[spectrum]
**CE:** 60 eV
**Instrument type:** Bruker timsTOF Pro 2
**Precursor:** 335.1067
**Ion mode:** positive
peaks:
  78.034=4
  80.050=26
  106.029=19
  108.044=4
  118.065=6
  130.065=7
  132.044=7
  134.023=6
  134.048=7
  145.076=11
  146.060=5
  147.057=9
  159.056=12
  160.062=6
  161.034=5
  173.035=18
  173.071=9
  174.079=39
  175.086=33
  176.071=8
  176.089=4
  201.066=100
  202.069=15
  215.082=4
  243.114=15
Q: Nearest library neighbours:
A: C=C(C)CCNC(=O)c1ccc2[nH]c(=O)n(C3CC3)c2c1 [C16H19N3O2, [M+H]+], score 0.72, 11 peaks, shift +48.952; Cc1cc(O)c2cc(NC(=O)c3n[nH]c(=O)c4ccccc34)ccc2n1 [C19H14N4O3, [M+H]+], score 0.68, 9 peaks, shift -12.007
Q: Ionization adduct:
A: [M+H]+
Q: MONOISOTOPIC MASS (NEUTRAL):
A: 334.0987
Q: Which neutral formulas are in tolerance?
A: C11H21F3N2O2S2 (-0.7 ppm), C16H18N2O4S (+2.1 ppm), C19H17F3S (-2.6 ppm), C14H23O5PS (-2.9 ppm); 88 CHNOPSFCl formulas within 10 ppm
Q: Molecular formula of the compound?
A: C16H18N2O4S
Q: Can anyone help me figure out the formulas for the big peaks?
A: 243.114 C14H15N2O2+; 201.066 C11H9N2O2+; 175.086 C10H11N2O+; 174.079 C10H10N2O+; 173.035 C9H5N2O2+; 159.056 C9H7N2O+; 145.076 C9H9N2+; 80.050 C5H6N+
Q: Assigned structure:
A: O=C(CC1CCS(=O)(=O)C1)Nc1ccc2nc(C3CC3)oc2c1
